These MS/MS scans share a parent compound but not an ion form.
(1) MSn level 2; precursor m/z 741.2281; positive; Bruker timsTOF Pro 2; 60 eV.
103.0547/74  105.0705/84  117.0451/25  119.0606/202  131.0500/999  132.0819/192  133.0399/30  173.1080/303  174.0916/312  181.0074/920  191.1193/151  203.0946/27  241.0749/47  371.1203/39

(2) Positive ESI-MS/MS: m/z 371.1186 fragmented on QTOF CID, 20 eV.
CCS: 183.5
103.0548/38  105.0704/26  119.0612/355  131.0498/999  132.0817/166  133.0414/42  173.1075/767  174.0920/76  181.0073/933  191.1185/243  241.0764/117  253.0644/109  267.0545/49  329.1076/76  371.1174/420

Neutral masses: 370.1104 from 741.2281 as [2M+H]+; 370.1113 from 371.1186 as [M+H]+.
{"formula": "C18H18N4O3S", "fragments": "from the [2M+H]+ precursor, 174.0916 C11H12NO+, 173.1080 C11H13N2+, 132.0819 C9H10N+, 131.0500 C9H7O+, 119.0606 C7H7N2+", "smiles": "c1cccc(C2CC(=O)NCCN2S(=O)(=O)c2c[nH]c3ncccc23)c1", "name": "7-phenyl-1-{1H-pyrrolo[2,3-b]pyridine-3-sulfonyl}-1,4-diazepan-5-one"}
